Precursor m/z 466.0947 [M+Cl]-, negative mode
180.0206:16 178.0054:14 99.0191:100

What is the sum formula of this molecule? C21H22ClN3O5. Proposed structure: O=C(CNC(=O)OCc1ccccc1)NCCN1Cc2cc(Cl)ccc2OCC1=O. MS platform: Orbitrap ID-X. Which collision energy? NCE 60%.
